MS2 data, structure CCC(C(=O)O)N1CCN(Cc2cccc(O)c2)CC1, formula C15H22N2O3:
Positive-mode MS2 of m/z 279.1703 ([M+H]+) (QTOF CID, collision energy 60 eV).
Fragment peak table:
strong (>30%): 107.0494 77.0386
medium (5-30%): 79.0542 83.0600 84.0681 127.1232
weak (<5%): 98.0961 97.0762 81.0340
CCS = 166.5
